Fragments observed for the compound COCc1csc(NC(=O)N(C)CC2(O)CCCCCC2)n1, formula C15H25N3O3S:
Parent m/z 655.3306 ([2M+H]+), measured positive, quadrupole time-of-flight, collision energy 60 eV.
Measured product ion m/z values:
107.088|12 / 109.103|22 / 138.997|100 = C5H3N2OS+ / 140.144|68 = C9H18N+ / 166.127|20
CCS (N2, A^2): 241.2
